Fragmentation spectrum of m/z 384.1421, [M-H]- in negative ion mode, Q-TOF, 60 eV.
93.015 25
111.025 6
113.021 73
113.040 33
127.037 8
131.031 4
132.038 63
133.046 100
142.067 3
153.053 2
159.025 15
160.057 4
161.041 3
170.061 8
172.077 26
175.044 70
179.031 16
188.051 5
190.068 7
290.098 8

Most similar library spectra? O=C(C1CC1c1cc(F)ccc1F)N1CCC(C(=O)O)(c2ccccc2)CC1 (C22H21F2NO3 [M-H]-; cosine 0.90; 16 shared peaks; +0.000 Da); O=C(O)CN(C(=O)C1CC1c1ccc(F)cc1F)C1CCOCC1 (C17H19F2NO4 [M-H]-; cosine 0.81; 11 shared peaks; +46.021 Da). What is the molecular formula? C22H21F2NO3. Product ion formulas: 175.044 C10H6FNO-; 172.077 C11H10NO-; 133.046 C9H6F-; 132.038 C9H5F-; 113.021 C6H3F2-. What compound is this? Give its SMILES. O=C(C1CC1c1cccc(F)c1F)N1CCC(C(=O)O)(c2ccccc2)CC1.
